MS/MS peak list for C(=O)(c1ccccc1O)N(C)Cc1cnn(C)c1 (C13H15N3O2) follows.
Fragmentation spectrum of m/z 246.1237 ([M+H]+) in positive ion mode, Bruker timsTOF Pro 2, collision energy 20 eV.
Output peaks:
+++ (above 30% of base peak)	95.0607 [C5H7N2+],121.0291 [C7H5O2+],126.1029 [C6H12N3+]
++ (5-30%)	246.1260 [C13H16N3O2+]
+ (below 5%)	83.0599 [C4H7N2+]
Ion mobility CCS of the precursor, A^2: 160.3
